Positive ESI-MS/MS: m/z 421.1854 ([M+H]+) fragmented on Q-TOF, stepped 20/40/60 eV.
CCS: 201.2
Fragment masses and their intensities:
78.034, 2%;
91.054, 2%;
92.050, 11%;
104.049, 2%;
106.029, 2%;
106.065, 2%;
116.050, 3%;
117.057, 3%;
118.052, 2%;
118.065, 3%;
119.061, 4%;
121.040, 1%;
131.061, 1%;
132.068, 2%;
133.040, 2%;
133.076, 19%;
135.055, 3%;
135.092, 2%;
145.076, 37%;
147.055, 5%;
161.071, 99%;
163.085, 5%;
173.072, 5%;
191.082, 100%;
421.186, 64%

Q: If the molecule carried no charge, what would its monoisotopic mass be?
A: 420.1773
Q: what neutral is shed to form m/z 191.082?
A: C11H13F3N2
Q: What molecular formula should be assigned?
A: C21H23F3N4O2
Q: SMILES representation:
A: O=C(c1cccnc1N1CCOCC1)N1CCN(c2cccc(C(F)(F)F)c2)CC1
